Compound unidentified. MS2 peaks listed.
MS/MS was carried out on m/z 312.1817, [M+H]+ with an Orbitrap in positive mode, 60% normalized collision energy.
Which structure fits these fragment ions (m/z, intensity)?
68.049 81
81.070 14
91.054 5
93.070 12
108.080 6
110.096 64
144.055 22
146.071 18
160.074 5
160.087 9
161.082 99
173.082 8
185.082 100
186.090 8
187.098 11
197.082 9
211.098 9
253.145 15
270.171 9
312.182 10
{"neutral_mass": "311.1746", "precursor_ion": "C17H22N5O+", "formula": "C17H21N5O", "smiles": "CC(=O)N1CC2CC(C)N(c3nc(C)nc4cnccc34)C2C1"}
